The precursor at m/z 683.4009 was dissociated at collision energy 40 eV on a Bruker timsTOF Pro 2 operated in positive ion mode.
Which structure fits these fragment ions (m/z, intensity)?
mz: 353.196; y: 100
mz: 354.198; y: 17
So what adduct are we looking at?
[2M+Na]+
Formula:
C18H26N4O2
Assign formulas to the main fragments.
353.196 C18H26N4NaO2+
